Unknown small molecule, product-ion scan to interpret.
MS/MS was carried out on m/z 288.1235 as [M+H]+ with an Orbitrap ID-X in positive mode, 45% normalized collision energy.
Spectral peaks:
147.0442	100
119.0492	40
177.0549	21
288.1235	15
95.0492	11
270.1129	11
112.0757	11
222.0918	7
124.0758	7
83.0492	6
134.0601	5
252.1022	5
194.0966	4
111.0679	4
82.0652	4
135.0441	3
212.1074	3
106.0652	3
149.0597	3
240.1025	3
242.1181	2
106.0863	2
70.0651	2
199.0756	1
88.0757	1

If [M+H]+ is correct, the neutral compound is 288.1235 - 1.0073 = 287.1162 Da.
Mass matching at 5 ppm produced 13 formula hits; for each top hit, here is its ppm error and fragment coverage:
C9H17N7O2S -0.8 ppm, 86%
C7H19FN5O4P +1.2 ppm, 92%
C16H17NO4 +1.6 ppm, 95%
Since C16H17NO4 explains more fragment intensity than any rival, it was chosen (+1.6 ppm, RDBE 9).
Fragment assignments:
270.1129 C16H16NO3+, loss of water (H2O)
222.0918 C15H12NO+, loss of CH6O3
177.0549 C10H9O3+, loss of C6H9NO
147.0442 C9H7O2+, loss of C7H11NO2
119.0492 C8H7O+, loss of C8H11NO3
112.0757 C6H10NO+, loss of C10H8O3
95.0492 C6H7O+, loss of C10H11NO3
Everything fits lycorine, C16H17NO4, SMILES OC1C=C2CCN3Cc4cc5c(cc4C(C1O)C23)OCO5.
